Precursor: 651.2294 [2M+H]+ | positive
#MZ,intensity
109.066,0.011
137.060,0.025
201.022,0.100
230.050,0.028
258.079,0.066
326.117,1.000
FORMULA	C14H19N3O4S
GROUPS	methoxy, sulfonamide, benzene ring, imidazole
NAME	N-[3-(1H-imidazol-1-yl)propyl]-2,5-dimethoxybenzene-1-sulfonamide
SMILES	S(=O)(=O)(NCCCn1ccnc1)c1cc(OC)ccc1OC
INSTRUMENT	Bruker timsTOF Pro 2
COLLISION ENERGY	stepped 20/40/60 eV
CCS	244.4
